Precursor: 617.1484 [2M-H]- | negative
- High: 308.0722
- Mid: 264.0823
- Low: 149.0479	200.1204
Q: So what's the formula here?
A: C13H15N3O4S
Q: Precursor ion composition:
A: C26H29N6O8S2-
Q: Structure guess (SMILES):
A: Cc1cc(NS(=O)(=O)c2cn(C)c(C)n2)ccc1C(=O)O
Q: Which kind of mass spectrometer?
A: Bruker timsTOF Pro 2
Q: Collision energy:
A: 40 eV
Q: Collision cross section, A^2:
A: 228.1
